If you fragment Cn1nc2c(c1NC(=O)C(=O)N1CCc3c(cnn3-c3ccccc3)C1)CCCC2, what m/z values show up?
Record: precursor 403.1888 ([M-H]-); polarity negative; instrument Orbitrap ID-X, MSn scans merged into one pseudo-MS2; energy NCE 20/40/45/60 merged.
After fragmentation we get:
  m/z: 104.0381; Int: 4 C6H4N2-
  m/z: 105.0458; Int: 25 C6H5N2-
  m/z: 106.0412; Int: 2 C5H4N3-
  m/z: 135.0802; Int: 41 C7H9N3-
  m/z: 148.0881; Int: 2 C8H10N3-
  m/z: 150.1037; Int: 100 C8H12N3-
  m/z: 155.0615; Int: 2 C10H7N2-
  m/z: 171.0927; Int: 9 C11H11N2-
  m/z: 198.1035; Int: 4 C12H12N3-
  m/z: 403.1886; Int: 16 C22H23N6O2-
